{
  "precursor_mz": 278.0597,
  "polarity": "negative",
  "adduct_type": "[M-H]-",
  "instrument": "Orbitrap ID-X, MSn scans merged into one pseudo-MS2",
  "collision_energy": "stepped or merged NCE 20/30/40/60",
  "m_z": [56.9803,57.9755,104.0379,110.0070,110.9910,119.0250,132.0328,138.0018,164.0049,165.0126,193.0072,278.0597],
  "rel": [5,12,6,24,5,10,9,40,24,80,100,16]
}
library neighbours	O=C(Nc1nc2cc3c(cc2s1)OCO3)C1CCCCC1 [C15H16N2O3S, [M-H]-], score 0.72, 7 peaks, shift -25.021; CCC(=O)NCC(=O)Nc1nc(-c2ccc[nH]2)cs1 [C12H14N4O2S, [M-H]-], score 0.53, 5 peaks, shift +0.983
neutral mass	279.0678
candidate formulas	C7H14ClN7OS (+0.2 ppm), C11H15ClFNO4 (-1.4 ppm), C12H13N3O3S (-2.8 ppm), C7H16F2NO6P (-4.9 ppm); 19 CHNOPSFCl formulas within 5 ppm
formula	C12H13N3O3S
precursor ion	C12H12N3O3S-
fragments	193.0072 C8H5N2O2S-; 165.0126 C7H5N2OS-; 138.0018 C6H4NOS-
smiles	CC(C)NC(=O)Nc1nc2cc3c(cc2s1)OCO3
